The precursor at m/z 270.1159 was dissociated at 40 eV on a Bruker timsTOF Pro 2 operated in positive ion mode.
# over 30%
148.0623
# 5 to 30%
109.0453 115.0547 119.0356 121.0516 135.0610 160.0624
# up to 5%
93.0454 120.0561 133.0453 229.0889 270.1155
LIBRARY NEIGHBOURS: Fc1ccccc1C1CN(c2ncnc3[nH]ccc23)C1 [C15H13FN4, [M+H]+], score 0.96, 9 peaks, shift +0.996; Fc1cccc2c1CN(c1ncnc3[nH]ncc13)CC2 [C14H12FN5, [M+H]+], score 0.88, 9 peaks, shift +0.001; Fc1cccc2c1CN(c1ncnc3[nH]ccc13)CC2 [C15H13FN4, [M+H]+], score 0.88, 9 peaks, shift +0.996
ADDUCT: [M+H]+
CANDIDATE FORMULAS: C13H19NO3S (+0.2 ppm), C14H12FN5 (+3.5 ppm), C10H18ClF2N3O (-7.5 ppm), C11H18F3NOS (+9.3 ppm); 18 CHNOPSFCl formulas within 10 ppm
FORMULA: C14H12FN5
SMILES: Fc1ccccc1C1CN(c2ncnc3[nH]ncc23)C1
